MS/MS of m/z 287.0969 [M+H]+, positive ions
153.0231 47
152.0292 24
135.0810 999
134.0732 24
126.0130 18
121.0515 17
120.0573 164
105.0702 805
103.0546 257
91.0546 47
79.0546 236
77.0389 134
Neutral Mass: 286.0888
Candidate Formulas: C9H17F2N2O4P (+0.8 ppm), C14H14N4OS (+2.8 ppm), C13H16ClFN2O2 (+4.2 ppm), C11H24ClO2PS (-9.4 ppm); 38 CHNOPSFCl formulas within 10 ppm
Formula: C14H14N4OS
Diagnostic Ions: 91.0546 = benzyl/tropylium, 77.0389 = phenyl
Rdbe: 10
Smiles: COc1ccc(CCSc2nc3ncccn3n2)cc1
Name: 2-{[2-(4-methoxyphenyl)ethyl]sulfanyl}-[1,2,4]triazolo[1,5-a]pyrimidine
Instrument: Bruker timsTOF Pro 2
Collision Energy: 40 eV
Ccs: 156.3
